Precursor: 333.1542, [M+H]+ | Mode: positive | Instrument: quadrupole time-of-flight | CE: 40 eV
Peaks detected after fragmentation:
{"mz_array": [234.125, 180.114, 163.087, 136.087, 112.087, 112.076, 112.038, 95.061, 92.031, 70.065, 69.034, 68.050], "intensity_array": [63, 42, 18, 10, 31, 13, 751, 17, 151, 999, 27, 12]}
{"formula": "C14H19F3N4O2", "smiles": "O=C(CCNCC(F)(F)F)N1CCCC1c1noc(C2CC2)n1"}
